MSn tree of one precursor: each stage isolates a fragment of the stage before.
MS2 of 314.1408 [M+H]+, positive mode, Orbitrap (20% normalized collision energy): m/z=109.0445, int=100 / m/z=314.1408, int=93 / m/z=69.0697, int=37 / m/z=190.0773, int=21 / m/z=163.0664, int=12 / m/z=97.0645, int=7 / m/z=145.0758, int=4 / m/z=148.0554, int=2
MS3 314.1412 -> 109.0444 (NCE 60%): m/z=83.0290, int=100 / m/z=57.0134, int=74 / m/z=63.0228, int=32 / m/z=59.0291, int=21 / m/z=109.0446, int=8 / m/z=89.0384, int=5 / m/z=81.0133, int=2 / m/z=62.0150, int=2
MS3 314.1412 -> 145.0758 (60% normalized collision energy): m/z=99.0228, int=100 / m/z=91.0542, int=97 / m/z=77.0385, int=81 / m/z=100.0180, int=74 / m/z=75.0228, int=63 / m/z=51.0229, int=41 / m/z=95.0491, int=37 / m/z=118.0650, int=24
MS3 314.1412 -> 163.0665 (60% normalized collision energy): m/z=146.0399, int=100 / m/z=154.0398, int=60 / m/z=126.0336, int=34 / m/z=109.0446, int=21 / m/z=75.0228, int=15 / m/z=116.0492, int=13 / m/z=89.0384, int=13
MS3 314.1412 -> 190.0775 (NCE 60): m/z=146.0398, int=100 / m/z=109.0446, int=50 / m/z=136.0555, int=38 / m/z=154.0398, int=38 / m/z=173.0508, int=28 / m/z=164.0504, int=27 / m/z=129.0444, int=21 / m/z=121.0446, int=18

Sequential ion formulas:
C16H17FN5O+ -(C9H11N5O)-> C7H6F+
{"formula": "C16H16FN5O", "smiles": "o1nc(-c2cn(Cc3cccc(F)c3)nn2)nc1C1CCCC1", "name": "5-CYCLOPENTYL-3-{1-[(3-FLUOROPHENYL)METHYL]-1H-1,2,3-TRIAZOL-4-YL}-1,2,4-OXADIAZOLE"}
